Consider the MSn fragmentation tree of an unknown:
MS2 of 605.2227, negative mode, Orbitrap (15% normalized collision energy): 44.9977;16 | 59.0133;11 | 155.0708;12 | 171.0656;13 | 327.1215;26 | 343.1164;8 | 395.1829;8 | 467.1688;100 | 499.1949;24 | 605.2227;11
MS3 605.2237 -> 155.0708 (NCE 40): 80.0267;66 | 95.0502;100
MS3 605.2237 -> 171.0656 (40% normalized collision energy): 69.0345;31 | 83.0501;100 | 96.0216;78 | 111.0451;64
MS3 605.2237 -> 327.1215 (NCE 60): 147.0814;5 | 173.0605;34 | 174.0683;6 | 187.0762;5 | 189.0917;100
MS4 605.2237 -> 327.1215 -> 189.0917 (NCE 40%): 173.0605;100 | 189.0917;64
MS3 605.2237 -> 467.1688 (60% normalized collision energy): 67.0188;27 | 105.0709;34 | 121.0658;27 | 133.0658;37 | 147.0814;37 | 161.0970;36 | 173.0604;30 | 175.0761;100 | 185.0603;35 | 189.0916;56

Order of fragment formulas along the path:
C30H37O13- -(C22H26O10)-> C8H11O3-
C30H37O13- -(C22H26O9)-> C8H11O4-
C30H37O13- -(C11H18O8)-> C19H19O5- -(C7H6O3)-> C12H13O2-
C30H37O13- -(C4H10O5)-> C26H27O8-
- What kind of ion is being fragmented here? [M+HCOO]-
- Elemental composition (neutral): C29H36O11
- Tentative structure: COC(=O)C(O)C1C(C)(C)C(OC(C)=O)C2(O)C(=O)C1(C)C1CCC3(C)C(c4ccoc4)OC(=O)CC3C13OC23
